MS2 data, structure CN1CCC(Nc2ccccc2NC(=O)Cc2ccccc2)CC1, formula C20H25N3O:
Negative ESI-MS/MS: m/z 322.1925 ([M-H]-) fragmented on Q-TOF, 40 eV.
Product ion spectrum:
107.061 100
117.035 98
133.041 36
91.055 27
204.150 22
230.129 8
131.060 5
